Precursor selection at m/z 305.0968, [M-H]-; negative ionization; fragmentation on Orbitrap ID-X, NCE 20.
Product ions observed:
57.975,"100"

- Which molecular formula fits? C15H18N2O3S
- Assign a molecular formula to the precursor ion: C15H17N2O3S-
- Deduced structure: C12NC(=S)NC(C)(Oc3ccccc31)C2C(=O)OC(C)C
